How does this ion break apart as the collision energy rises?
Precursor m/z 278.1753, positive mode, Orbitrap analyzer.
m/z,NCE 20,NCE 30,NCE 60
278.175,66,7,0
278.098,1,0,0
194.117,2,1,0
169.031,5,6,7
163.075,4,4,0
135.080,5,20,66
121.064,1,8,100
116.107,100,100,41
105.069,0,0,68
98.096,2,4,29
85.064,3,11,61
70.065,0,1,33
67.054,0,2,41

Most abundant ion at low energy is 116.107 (C6H14NO+); at high energy it is 121.064 (C8H9O+).
Adduct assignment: [M+H]+
What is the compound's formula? C16H23NO3
Inferred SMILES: N(C)(CC1CCCO1)C(=O)CCc1cccc(OC)c1
